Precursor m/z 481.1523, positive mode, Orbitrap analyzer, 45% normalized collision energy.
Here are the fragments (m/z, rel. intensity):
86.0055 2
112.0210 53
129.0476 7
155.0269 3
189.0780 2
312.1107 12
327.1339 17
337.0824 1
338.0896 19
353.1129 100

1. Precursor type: [M+H]+
2. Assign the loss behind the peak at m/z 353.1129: C5H8N2S
3. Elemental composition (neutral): C24H24N4O5S
4. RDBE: 15
5. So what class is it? Organooxygen compounds / Ethers
6. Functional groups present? methoxy; urea; benzene ring; pyridine; thiazole
7. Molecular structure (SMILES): COc1cc(Oc2ccnc3cc(OC)c(OC)cc23)ccc1NC(=O)NC(C)c1nccs1
